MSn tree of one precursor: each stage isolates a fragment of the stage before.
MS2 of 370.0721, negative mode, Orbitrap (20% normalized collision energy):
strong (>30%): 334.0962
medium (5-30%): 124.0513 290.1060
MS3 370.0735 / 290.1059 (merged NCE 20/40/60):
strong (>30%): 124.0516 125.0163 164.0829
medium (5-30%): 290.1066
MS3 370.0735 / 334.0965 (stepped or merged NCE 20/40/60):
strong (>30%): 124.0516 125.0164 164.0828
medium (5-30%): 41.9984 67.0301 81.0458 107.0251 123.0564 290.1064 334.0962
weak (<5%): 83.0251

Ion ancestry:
C16H18Cl2N3O3-, minus CHClO2 gives C15H17ClN3O-
C16H18Cl2N3O3-, minus ClH gives C16H17ClN3O3-
What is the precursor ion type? [M+Cl]-
Anyone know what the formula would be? C16H18ClN3O3
Elucidated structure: CC(C)(Cc1ccccc1Cl)NC(=O)Cn1ccc(C(=O)O)n1
